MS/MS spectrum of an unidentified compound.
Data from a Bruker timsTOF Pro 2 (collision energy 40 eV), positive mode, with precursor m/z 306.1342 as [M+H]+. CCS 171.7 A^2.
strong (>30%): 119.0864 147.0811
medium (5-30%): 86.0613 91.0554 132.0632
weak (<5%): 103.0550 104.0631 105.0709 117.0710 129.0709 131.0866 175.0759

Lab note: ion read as [M+H]+, so M = 306.1342 - 1.0073 = 305.1269 Da.
formula_candidates=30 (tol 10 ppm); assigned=C16H19NO5; error=+2.0 ppm; rdbe=8
Consistent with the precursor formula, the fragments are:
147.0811 C10H11O+, loss of C6H9NO4
119.0864 C9H11+, loss of C7H9NO5
117.0710 C9H9+, loss of C7H11NO5
91.0554 C7H7+, loss of C9H13NO5; benzyl/tropylium
86.0613 C4H8NO+, loss of C12H12O4
Cleaved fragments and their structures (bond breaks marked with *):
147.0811 *C1Cc2cc(C)c(C)cc2O1
119.0864 *Cc1cc(C)c(C)cc1*
117.0710 *Cc1cc(C)c(C)cc1*
86.0613 *C1COCCN1*
Verdict: Cc1cc2c(cc1C)OC(C(=O)N1CCOCC1C(=O)O)C2 (formula C16H19NO5).
Record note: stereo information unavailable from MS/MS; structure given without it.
